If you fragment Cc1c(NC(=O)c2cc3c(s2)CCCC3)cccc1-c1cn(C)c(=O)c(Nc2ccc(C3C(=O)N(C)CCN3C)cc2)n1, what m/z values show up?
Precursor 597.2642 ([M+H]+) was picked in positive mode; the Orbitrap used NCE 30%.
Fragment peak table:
99.092 (44, C5H11N2+), 127.086 (999, C6H11N2O+), 165.037 (63, C9H9OS+)
